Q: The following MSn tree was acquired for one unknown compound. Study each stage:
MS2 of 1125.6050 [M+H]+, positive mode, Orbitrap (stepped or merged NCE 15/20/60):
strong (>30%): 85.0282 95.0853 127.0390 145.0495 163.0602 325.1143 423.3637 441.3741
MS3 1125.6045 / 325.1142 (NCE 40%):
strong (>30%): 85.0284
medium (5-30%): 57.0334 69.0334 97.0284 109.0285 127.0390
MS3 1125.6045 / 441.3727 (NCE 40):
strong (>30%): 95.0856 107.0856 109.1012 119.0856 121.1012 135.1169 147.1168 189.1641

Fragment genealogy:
C54H93O24+, minus C42H72O14 gives C12H21O10+
FORMULA	C54H92O24
CLASS	Lipids and lipid-like molecules > Steroids and steroid derivatives > Steroidal glycosides
NP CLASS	Terpenoids > Triterpenoids > Cucurbitane triterpenoids
SMILES	CC(CCC(OC1OC(CO)C(O)C(O)C1OC1OC(CO)C(O)C(O)C1O)C(C)(C)O)C1CCC2(C)C3CC=C4C(CCC(OC5OC(COC6OC(CO)C(O)C(O)C6O)C(O)C(O)C5O)C4(C)C)C3(C)C(O)CC12C
NAME	Mogroside IV
